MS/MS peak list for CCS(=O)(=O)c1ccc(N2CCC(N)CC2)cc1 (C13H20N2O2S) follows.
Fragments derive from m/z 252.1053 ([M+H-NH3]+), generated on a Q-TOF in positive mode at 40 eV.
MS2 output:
strong (>30%): 105.057 [C7H7N+] 152.018 [C7H6NOS+] 159.105 [C11H13N+]
medium (5-30%): 104.050 [C7H6N+] 130.066 [C9H8N+] 143.074 [C10H9N+] 157.090 [C11H11N+]
